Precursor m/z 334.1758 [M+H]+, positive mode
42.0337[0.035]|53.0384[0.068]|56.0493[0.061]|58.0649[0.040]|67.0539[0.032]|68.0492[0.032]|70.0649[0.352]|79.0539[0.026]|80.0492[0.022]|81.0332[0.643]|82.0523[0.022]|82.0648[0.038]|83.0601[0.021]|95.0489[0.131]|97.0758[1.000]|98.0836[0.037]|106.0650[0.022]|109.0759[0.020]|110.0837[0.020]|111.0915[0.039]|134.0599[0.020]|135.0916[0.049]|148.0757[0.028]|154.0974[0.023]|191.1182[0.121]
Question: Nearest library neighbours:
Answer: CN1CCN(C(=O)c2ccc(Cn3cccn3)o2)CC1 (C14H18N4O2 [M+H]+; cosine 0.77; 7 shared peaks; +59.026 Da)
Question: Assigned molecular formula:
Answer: C17H23N3O4
Question: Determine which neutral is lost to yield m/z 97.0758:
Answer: C12H15NO4
Question: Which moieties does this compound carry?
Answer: amide, alcohol, tertiary amine, piperazine, furan
Question: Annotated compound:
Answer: 2-(4-(2-(furan-2-yl)-2-hydroxyethyl)piperazin-1-yl)-N-(furan-2-ylmethyl)acetamide
Question: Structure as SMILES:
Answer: O=C(CN1CCN(CC(O)c2ccco2)CC1)NCc1ccco1
Question: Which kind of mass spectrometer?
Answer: Orbitrap ID-X
Question: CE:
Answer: 60% (normalized)
